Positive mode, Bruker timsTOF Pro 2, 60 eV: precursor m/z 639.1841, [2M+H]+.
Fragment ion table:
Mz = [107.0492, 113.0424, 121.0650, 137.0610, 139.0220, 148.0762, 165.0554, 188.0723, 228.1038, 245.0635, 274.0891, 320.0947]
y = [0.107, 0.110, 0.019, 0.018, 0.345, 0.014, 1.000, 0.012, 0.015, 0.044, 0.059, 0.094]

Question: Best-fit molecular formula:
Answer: C16H17NO4S
Question: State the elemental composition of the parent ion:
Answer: C32H35N2O8S2+
Question: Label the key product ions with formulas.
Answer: 165.0554 C9H9O3+, 139.0220 C7H7OS+, 113.0424 C6H9S+
Question: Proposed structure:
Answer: c1cc(CNC(=O)c2csc(C)c2C)cc(OCC(=O)O)c1
